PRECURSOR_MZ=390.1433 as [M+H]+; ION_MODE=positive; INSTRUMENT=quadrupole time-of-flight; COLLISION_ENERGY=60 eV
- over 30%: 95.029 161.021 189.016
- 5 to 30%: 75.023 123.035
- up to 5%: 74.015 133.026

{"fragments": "189.016 C8H4F3O2+, 161.021 C7H4F3O+, 75.023 C6H3+", "formula": "C20H18F3N3O2", "rdbe": "12", "groups": "amide; aniline nitrogen; nitrile; benzene ring; trifluoromethyl", "smiles": "N#Cc1ccccc1N1CCCN(C(=O)c2ccc(OC(F)(F)F)cc2)CC1"}
